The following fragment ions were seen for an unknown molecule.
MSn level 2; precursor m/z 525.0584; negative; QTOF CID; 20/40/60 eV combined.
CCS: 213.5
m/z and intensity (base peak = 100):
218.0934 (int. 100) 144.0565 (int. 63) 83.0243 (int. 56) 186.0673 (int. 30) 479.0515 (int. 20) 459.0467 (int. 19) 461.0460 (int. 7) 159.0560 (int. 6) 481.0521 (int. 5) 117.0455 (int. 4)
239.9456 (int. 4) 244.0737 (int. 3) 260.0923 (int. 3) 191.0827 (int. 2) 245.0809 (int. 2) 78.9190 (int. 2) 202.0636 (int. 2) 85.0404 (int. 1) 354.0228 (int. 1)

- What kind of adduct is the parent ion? [M+HCOO]-
- What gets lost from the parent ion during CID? CH2O2 (formic acid from the adduct) to 479.0515
- Which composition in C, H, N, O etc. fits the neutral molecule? C20H19BrF2N4O3
- Structure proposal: COc1ccccc1C(NC(=O)NC(c1ccc(Br)cc1)C(F)F)c1noc(C)n1
